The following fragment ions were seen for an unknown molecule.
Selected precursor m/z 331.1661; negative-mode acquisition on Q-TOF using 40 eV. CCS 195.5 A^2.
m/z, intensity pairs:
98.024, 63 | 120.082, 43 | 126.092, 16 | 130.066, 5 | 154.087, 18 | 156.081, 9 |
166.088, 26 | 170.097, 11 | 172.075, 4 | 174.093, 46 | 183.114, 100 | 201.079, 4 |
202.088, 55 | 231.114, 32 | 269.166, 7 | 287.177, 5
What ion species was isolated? [M-H]-. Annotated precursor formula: C18H23N2O4-. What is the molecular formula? C18H24N2O4. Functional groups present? carboxylic acid, amide, lactam, benzene ring. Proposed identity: 2,4-dimethyl-5-[1-(2-methylpropyl)-5-oxopyrrolidine-3-amido]benzoic acid. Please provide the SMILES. Cc1cc(C)c(C(=O)O)cc1NC(=O)C1CC(=O)N(CC(C)C)C1.
